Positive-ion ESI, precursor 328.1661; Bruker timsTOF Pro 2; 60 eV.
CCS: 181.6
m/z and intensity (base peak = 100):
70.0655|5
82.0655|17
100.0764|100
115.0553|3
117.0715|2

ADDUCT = [M+H]+
FORMULA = C18H21N3O3
DIAGNOSTIC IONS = 70.0655 = pyrrolinium (proline/pyrrolidine immonium)
SMILES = O=C(NC1Cc2ccccc2C1)c1coc(CN2CCC(O)C2)n1
